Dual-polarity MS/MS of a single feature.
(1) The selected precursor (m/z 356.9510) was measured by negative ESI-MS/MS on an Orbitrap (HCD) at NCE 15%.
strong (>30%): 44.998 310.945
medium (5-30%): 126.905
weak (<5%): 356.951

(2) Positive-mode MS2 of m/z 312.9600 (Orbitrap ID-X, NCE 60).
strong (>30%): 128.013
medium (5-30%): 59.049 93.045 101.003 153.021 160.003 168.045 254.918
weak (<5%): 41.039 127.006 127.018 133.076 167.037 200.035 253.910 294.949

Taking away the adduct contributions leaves 311.9528 from 356.9510 as [M+HCOO]-, 311.9527 from 312.9600 as [M+H]+.
- Proposed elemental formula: C8H10ClIN2O
- Assign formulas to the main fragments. from the [M+HCOO]- precursor, 310.945 C8H9ClIN2O-; 126.905 I-
- Structure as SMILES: CC(CO)Nc1cc(I)c(Cl)cn1
